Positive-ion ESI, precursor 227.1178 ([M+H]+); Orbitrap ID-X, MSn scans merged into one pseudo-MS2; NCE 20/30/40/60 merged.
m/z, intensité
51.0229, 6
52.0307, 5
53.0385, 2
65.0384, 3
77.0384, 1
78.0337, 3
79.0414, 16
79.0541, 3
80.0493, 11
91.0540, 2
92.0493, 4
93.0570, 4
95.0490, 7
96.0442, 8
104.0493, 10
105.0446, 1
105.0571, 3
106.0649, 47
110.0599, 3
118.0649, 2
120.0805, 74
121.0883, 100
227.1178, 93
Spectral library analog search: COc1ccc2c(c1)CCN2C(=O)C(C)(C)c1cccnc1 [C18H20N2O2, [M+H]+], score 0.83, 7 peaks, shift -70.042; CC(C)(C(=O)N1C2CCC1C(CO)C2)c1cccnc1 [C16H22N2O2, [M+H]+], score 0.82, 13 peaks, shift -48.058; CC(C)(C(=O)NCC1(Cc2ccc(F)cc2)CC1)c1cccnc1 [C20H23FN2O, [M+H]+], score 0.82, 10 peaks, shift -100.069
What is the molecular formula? C14H14N2O
Identify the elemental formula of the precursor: C14H15N2O+
What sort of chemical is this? Organic oxygen compounds > Organooxygen compounds > Carbonyl compounds
Identify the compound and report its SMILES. CC(C)(C(=O)c1cccnc1)c1cccnc1
Best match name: metyrapone
